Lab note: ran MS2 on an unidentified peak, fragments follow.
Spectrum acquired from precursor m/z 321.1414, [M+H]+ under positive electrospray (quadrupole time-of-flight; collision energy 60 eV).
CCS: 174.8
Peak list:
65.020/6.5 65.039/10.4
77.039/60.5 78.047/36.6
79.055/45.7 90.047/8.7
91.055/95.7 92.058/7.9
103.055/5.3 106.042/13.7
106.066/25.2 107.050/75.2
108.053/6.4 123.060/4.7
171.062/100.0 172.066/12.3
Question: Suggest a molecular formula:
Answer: C17H18F2N2O2
Question: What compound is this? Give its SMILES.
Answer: NC(=O)C(NCc1cccc(OCC(F)F)c1)c1ccccc1
Question: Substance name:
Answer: 2-({[3-(2,2-difluoroethoxy)phenyl]methyl}amino)-2-phenylacetamide
